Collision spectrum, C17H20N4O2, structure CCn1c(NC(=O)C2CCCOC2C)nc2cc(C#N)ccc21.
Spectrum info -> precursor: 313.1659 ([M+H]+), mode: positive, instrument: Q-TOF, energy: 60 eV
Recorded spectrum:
90.0343|9; 99.0812|3 = C6H11O+; 105.0450|8; 115.0299|3; 117.0450|19; 118.0527|5; 130.0403|21; 132.0561|11; 142.0404|4 = C8H4N3+; 157.0517|23 = C8H5N4+; 158.0355|4; 158.0587|16; 159.0671|100 = C8H7N4+; 185.0465|69 = C9H5N4O+; 187.0986|15 = C10H11N4+; 213.0783|3 = C11H9N4O+
